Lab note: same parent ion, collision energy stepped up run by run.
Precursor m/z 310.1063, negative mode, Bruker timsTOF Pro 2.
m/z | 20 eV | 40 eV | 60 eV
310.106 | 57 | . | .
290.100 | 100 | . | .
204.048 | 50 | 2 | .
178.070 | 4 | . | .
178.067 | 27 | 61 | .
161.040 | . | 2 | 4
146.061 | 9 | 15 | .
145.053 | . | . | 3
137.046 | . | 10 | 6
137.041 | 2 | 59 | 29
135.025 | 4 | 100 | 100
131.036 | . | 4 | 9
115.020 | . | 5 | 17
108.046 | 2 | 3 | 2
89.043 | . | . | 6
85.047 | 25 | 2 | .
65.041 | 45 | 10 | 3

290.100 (C16H14F2NO2-) rules the low-energy spectrum, and 135.025 (C8H4FO-) rules the high-energy one.
Precursor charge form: [M-H]-. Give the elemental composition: C16H16F3NO2. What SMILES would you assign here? C1C(CC(=O)NC(C)c2cc3cc(F)ccc3o2)CC1(F)F. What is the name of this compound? 2-(3,3-difluorocyclobutyl)-N-[1-(5-fluoro-1-benzofuran-2-yl)ethyl]acetamide.
